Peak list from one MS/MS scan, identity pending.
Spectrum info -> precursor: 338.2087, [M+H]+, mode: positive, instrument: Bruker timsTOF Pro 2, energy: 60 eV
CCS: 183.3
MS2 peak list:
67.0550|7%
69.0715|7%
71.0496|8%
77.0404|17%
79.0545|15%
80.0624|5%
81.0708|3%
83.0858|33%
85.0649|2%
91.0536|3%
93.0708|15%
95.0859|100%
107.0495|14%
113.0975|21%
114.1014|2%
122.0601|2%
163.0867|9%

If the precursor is [M+H]+, then M = 338.2087 - 1.0073 = 337.2014 Da.
25 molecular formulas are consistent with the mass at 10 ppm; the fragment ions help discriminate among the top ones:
C15H24FN7O -3.6 ppm, 100%
C17H27N3O4 +3.8 ppm, 100%
C22H27NO2 -8.2 ppm, 96%
Rather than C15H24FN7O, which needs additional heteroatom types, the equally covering C17H27N3O4 is selected (+3.8 ppm, RDBE 6).
Annotated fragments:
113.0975 C7H13O+, loss of C10H15N3O3
107.0495 C7H7O+, loss of C10H21N3O3
95.0859 C7H11+, loss of C10H17N3O4
93.0708 C7H9+, loss of C10H19N3O4
83.0858 C6H11+, loss of C11H17N3O4
79.0545 C6H7+, loss of C11H21N3O4
77.0404 C6H5+, loss of C11H23N3O4
Parts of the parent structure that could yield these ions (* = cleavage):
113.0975 *C1(CC)CCOCC1
The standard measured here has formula C17H27N3O4 and structure CCC1(C(=O)NCC2CC(c3nc(C)no3)CC2O)CCOCC1.
